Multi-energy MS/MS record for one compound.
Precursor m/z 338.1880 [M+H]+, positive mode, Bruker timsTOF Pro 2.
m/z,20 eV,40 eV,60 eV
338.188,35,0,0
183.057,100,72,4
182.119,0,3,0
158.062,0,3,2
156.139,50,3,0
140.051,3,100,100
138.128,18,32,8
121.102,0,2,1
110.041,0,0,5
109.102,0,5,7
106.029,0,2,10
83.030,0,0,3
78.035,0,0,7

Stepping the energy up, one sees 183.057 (C8H8FN2O2+) lose its lead to 140.051 (C7H7FNO+).
1. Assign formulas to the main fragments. 183.057 C8H8FN2O2+, 156.139 C9H18NO+, 140.051 C7H7FNO+, 138.128 C9H16N+
2. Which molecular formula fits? C17H24FN3O3
3. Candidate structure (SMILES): n1ccc(OC)c(F)c1CNC(=O)N1CCC2(O)CCCCC2C1
